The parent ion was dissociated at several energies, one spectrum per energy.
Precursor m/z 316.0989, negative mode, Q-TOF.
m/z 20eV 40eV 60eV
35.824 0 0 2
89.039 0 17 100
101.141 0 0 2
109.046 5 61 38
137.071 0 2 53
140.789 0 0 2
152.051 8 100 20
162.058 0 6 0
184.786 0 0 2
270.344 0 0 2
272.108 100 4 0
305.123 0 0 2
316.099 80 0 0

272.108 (C16H15FNO2-) dominates at low energy and 89.039 (C7H5-) at high energy.
- What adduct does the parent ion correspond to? [M-H]-
- Empirical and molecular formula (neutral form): C17H16FNO4
- Top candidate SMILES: COCc1cc(NC(=O)c2cc(F)ccc2C)cc(C(=O)O)c1
